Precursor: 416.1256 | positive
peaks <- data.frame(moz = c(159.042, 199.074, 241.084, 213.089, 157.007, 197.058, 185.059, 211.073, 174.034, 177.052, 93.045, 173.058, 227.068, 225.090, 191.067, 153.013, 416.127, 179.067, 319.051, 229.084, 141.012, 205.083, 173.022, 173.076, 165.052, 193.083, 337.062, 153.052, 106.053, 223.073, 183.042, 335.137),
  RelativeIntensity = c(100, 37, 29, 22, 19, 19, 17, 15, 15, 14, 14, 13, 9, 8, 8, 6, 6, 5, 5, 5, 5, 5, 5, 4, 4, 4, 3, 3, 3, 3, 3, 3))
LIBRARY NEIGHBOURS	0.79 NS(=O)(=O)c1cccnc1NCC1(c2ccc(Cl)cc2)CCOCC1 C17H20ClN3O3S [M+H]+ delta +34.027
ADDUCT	[M+H]+
CANDIDATE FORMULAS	C16H14F5N7O (+0.8 ppm), C18H20F3N3O3S (+1.4 ppm), C11H25Cl2F2N5O5 (-4.2 ppm), C13H21N9O3S2 (-6.2 ppm); 184 CHNOPSFCl formulas within 10 ppm
FORMULA	C18H20F3N3O3S
FRAGMENTS	241.084 C13H12F3O+, 199.074 C11H10F3+, 159.042 C8H6F3+
GROUPS	sulfonamide; benzene ring; pyridine; trifluoromethyl
SMILES	NS(=O)(=O)c1cccnc1NCC1(c2cccc(C(F)(F)F)c2)CCOCC1
INSTRUMENT	Bruker timsTOF Pro 2
COLLISION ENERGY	40 eV
CCS	185.8
